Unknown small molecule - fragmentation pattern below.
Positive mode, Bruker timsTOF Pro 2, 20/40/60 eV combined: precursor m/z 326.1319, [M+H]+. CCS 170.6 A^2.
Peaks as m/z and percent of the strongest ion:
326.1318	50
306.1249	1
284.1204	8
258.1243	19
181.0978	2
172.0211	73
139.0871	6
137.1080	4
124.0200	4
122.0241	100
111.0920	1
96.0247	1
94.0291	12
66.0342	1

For [M+H]+ the neutral molecule weighs 326.1319 - 1.0073 = 325.1246.
Accurate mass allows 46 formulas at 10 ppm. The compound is C15H17F2N3O3 (+2.5 ppm, 8 rings plus double bonds).
Top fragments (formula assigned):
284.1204 C13H16F2N3O2+, loss of ketene (C2H2O)
172.0211 C7H4F2NO2+, loss of C8H14N2O
139.0871 C7H11N2O+, loss of C8H7F2NO2
122.0241 C6H4NO2+, loss of C9H14F2N2O
94.0291 C5H4NO+, loss of C10H14F2N2O2
Fragments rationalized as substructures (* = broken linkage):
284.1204 *N1CC2CN(C(=O)c3ccc(OC(F)F)nc3)CC2C1
172.0211 *C(=O)c1ccc(OC(F)F)nc1
122.0241 *Oc1ccc(C(*)=O)cn1
94.0291 *Oc1ccc(*)cn1
Everything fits C1C2CN(C(C)=O)CC2CN1C(=O)c1ccc(OC(F)F)nc1, a C15H17F2N3O3 molecule.
FYI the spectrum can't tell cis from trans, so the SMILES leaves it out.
